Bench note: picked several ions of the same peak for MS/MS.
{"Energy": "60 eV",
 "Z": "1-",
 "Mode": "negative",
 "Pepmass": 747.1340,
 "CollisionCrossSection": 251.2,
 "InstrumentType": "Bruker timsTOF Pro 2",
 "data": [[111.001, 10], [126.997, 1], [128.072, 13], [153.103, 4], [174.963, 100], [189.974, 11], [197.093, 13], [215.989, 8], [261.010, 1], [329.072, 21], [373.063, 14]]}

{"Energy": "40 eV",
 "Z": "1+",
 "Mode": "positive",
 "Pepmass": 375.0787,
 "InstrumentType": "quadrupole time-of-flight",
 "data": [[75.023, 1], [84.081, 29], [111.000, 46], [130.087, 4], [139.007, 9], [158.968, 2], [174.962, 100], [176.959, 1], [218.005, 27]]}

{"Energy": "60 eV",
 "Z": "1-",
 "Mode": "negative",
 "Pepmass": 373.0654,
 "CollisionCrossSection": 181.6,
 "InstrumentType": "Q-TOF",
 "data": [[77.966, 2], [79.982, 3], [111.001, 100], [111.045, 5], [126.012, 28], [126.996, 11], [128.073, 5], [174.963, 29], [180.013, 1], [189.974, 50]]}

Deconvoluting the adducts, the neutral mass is 374.0706 from 747.1340 as [2M-H]-, 374.0714 from 375.0787 as [M+H]+, 374.0727 from 373.0654 as [M-H]-.
{"formula": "C15H19ClN2O5S", "fragments": "from the [2M-H]- precursor, 197.093 C9H13N2O3-; 189.974 C6H5ClNO2S-; 174.963 C6H4ClO2S-; 128.072 C6H10NO2-; 111.001 C6H4Cl-", "smiles": "C=CCCC(NC(=O)C(C)NS(=O)(=O)c1ccc(Cl)cc1)C(=O)O", "name": "2-[2-(4-chlorobenzenesulfonamido)propanamido]hex-5-enoic acid"}
